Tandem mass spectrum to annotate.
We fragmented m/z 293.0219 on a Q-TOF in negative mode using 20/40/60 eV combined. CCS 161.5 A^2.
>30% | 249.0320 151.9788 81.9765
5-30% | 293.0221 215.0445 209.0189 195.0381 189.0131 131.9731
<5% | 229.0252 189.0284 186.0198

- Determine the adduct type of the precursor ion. [M-H]-
- Calc. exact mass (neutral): 294.0286
- Precursor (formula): C10H8F3N2O3S-
- Assign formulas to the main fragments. 249.0320 C9H8F3N2OS-, 151.9788 C4HF3NS-, 131.9731 C4F2NS-
- Can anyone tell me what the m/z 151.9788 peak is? C4HF3NS-
- What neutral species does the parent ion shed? CO2 (carbon dioxide) to 249.0320
- Anyone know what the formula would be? C10H9F3N2O3S
- Note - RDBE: 6
- Groups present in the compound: carboxylic acid, amide, thiazole, trifluoromethyl
- Top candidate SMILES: O=C(O)C1(C(=O)NCc2nc(C(F)(F)F)cs2)CC1
